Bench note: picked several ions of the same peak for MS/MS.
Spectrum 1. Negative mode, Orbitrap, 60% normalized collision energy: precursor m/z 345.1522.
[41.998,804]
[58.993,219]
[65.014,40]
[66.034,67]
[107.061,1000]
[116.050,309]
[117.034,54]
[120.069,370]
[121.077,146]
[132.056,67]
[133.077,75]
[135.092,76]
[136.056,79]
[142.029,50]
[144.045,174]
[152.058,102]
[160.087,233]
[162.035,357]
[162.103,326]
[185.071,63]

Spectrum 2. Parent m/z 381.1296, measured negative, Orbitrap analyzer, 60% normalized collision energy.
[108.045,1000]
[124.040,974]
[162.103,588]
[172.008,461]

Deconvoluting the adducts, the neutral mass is 346.1595 from 345.1522 as [M-H]-; 346.1602 from 381.1296 as [M+Cl]-.
Question: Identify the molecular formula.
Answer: C18H20F2N4O
Question: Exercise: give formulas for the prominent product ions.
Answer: from the [M+Cl]- precursor, 162.103 C9H12N3-
Question: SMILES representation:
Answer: O=C(NC(c1ccccc1)C(F)F)N1CCn2nc(C3CC3)cc2C1
